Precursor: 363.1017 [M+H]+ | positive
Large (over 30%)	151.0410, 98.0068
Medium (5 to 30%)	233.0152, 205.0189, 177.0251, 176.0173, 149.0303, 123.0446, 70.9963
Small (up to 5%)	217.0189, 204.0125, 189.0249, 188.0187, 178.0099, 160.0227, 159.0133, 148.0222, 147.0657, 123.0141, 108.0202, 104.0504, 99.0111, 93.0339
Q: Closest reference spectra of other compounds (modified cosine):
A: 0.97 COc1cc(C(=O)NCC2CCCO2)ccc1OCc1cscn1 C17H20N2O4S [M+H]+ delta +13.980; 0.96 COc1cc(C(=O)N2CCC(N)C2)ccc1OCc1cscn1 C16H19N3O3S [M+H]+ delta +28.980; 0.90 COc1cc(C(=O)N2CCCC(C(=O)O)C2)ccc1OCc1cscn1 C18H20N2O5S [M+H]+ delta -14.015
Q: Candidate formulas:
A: C17H18N2O5S (+2.2 ppm), C14H17ClF2N4O3 (-3.6 ppm), C12H16F2N6O3S (-7.8 ppm); 122 CHNOPSFCl formulas within 10 ppm
Q: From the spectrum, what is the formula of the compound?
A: C17H18N2O5S
Q: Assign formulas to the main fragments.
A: 204.0125 C10H6NO2S+, 189.0249 C10H7NOS+, 177.0251 C9H7NOS+, 176.0173 C9H6NOS+, 160.0227 C9H6NS+, 123.0446 C7H7O2+, 104.0504 C7H6N+, 98.0068 C4H4NS+
Q: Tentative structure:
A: COc1cc(C(=O)N2CCCC2C(=O)O)ccc1OCc1cscn1
Q: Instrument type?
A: Bruker timsTOF Pro 2
Q: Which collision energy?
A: 60 eV
Q: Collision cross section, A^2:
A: 182.9
